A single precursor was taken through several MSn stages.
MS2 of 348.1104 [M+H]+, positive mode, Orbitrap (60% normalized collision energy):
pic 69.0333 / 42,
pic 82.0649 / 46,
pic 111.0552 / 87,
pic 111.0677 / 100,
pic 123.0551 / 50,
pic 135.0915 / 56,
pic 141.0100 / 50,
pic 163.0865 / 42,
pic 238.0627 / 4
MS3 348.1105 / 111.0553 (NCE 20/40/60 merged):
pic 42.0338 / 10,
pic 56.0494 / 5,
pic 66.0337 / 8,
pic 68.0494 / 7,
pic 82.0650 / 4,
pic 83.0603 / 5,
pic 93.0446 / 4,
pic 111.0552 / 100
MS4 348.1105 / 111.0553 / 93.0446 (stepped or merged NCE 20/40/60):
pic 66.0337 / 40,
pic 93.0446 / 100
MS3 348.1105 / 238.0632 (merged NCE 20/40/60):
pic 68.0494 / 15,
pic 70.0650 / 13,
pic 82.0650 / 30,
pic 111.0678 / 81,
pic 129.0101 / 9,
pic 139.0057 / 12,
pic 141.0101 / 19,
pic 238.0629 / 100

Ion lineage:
C17H19ClN3O3+, minus C12H12ClNO2 gives C5H7N2O+, minus H2O gives C5H5N2+
C17H19ClN3O3+, minus C5H6N2O gives C12H13ClNO2+
Formula	C17H18ClN3O3
Smiles	Cc1ccc(=O)n(CC2CN(C(=O)COc3cccc(Cl)c3)C2)n1
